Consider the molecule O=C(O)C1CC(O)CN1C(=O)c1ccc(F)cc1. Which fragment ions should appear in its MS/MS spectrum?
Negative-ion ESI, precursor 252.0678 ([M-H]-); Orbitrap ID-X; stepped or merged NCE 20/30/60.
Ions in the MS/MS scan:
[180.0459 1.00, 152.0511 0.53, 252.0671 0.48 [C12H11FNO4-], 95.0299 0.37 [C6H4F-], 190.0666 0.10 [C11H9FNO-], 84.0087 0.09 [C3H2NO2-], 84.0450 0.06 [C4H6NO-], 164.0511 0.06, 41.9982 0.06 [CNO-], 123.0247 0.05 [C7H4FO-], 151.0195 0.04, 82.0293 0.03 [C4H4NO-], 43.0186 0.03 [C2H3O-], 139.0199 0.03, 162.0356 0.02 [C9H5FNO-], 208.0765 0.02 [C11H11FNO2-], 93.0343 0.02]
